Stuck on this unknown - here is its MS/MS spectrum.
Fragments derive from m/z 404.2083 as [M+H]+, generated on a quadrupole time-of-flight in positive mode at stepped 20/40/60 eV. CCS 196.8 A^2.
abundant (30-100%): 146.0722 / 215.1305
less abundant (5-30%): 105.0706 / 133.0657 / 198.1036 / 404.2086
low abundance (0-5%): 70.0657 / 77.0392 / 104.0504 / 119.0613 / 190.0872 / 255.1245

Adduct [M+H]+ -> M = 404.2083 - 1.0073 = 403.2010 Da
78 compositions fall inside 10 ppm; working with C23H25N5O2 (+0.5 ppm; RDBE 14).
Major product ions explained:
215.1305 C12H15N4+, loss of C11H11NO2
198.1036 C12H12N3+, loss of C11H14N2O2
146.0722 C8H8N3+, loss of C15H18N2O2
133.0657 C9H9O+, loss of C14H17N5O
105.0706 C8H9+, loss of C15H17N5O2
Verdict: 3,5-dimethyl-N-{2-oxo-2-[2-(3-phenyl-1H-1,2,4-triazol-5-yl)pyrrolidin-1-yl]ethyl}benzamide, formula C23H25N5O2, SMILES Cc1cc(C)cc(C(=O)NCC(=O)N2CCCC2c2nc(-c3ccccc3)n[nH]2)c1.
